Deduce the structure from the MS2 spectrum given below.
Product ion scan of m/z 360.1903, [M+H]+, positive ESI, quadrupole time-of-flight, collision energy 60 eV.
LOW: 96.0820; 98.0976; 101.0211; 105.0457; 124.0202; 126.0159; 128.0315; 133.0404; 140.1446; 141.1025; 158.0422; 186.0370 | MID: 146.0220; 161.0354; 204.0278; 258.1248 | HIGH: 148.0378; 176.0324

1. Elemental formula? C17H24F3N3O2
2. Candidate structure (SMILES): c1ccn(CC(=O)NCC2CCCN(C(C)C)C2)c(=O)c1C(F)(F)F
